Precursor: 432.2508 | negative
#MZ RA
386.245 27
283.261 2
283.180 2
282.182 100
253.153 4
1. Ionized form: [M+HCOO]-
2. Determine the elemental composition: C22H33N3O3
3. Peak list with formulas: 386.245 C22H32N3O3-, 282.182 C14H24N3O3-
4. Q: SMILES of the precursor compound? CC1CN(CCCNC(=O)C2CC(=O)N(CCc3ccccc3)C2)CC(C)O1
5. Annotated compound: N-[3-(2,6-dimethylmorpholin-4-yl)propyl]-5-oxo-1-(2-phenylethyl)pyrrolidine-3-carboxamide
6. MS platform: Bruker timsTOF Pro 2
7. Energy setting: 20 eV
8. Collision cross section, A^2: 212.6
